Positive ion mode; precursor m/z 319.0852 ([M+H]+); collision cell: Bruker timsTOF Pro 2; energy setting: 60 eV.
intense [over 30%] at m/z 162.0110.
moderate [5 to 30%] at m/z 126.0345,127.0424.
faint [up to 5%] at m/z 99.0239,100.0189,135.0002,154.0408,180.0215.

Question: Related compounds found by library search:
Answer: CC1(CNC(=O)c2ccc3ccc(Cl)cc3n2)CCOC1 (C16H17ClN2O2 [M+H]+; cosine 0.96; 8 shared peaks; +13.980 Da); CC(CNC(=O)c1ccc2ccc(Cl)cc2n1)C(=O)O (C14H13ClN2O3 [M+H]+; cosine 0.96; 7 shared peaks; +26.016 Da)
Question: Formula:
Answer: C16H15ClN2O3
Question: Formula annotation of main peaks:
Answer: 162.0110 C9H5ClN+; 127.0424 C9H5N+; 126.0345 C9H4N+
Question: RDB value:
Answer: 10
Question: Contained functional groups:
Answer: carboxylic acid, amide, benzene ring, pyridine, piperidine, aryl chloride
Question: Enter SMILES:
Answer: O=C(O)C1CCCN(C(=O)c2ccc3ccc(Cl)cc3n2)C1
Question: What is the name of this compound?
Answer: 1-(7-chloroquinoline-2-carbonyl)piperidine-3-carboxylic acid
